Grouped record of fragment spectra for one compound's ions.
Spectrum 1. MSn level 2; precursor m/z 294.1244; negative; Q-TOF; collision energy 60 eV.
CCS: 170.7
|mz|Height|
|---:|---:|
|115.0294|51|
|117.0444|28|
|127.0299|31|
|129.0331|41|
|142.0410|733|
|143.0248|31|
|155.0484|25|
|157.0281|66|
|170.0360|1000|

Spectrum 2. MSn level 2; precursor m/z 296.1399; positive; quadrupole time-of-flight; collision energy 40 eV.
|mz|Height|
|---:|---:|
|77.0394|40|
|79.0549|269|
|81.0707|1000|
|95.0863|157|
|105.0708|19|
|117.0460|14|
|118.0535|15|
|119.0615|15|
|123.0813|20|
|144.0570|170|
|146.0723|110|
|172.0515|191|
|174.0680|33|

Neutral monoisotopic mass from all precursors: 295.1317 from 294.1244 as [M-H]-; 295.1326 from 296.1399 as [M+H]+.
Q: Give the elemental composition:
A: C17H17N3O2
Q: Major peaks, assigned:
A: from the [M+H]+ precursor, 172.0515 C9H6N3O+, 144.0570 C8H6N3+, 95.0863 C7H11+, 81.0707 C6H9+, 79.0549 C6H7+
Q: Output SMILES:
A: N#Cc1ccc2c(c1)N(C(=O)CC1CCC3CC13)CC(=O)N2
